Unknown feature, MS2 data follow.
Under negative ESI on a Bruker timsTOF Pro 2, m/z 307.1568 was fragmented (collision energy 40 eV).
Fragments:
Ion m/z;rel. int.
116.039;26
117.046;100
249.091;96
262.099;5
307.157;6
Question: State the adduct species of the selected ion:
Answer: [M-H]-
Question: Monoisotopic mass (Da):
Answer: 308.1637
Question: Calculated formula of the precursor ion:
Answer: C18H19N4O-
Question: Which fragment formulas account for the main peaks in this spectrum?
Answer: 262.099 C16H12N3O-; 249.091 C15H11N3O-; 117.046 C7H5N2-; 116.039 C7H4N2-
Question: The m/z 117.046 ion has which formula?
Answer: C7H5N2-
Question: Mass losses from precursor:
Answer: C2H7N (dimethylamine or ethylamine) to 262.099
Question: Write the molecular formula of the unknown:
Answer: C18H20N4O
Question: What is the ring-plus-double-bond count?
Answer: 11
Question: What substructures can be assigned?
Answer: amide, tertiary amine, benzene ring, pyrazole
Question: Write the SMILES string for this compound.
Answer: CN(C)CCc1ccc(NC(=O)c2cccc3cn[nH]c23)cc1
